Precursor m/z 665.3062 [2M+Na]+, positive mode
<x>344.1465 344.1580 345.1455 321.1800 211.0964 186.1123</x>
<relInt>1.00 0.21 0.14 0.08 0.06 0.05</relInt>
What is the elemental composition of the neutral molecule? C18H19N5O. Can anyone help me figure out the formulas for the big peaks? 344.1465 C18H19N5NaO+; 211.0964 C10H12N4Na+. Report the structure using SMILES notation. Cc1ccc(NC(=O)Nc2ccn(CCc3ccncc3)n2)cc1. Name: 1-(4-methylphenyl)-3-{1-[2-(pyridin-4-yl)ethyl]-1H-pyrazol-3-yl}urea. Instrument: Bruker timsTOF Pro 2. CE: stepped 20/40/60 eV. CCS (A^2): 255.8.
